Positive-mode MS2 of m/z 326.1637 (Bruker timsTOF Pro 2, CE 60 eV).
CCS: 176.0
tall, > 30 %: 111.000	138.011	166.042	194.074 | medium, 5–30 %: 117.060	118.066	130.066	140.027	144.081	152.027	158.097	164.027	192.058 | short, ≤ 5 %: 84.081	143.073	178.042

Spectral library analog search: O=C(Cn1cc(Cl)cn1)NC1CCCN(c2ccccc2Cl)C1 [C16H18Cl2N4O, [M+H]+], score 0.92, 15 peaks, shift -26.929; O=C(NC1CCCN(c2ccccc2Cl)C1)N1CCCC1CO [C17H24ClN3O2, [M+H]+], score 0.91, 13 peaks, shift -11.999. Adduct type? [M+H]+. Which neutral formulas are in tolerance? C11H21F2N5O4 (+0.8 ppm), C16H24ClN3O2 (+2.2 ppm), C14H20F5N3 (-4.0 ppm), C12H28N3O3PS (-7.6 ppm), C9H20F5N5O2 (+8.3 ppm); 31 CHNOPSFCl formulas within 10 ppm. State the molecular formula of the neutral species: C16H24ClN3O2. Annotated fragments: 194.074 C11H13ClN+; 138.011 C7H5ClN+; 111.000 C6H4Cl+. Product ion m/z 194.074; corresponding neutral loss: C5H12N2O2. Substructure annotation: alcohol; aniline nitrogen; urea; benzene ring; piperidine; aryl chloride. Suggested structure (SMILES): C(NC(=O)NC1CCCN(c2ccccc2Cl)C1)C(C)(C)O. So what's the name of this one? 1-[1-(2-chlorophenyl)piperidin-3-yl]-3-(2-hydroxy-2-methylpropyl)urea.
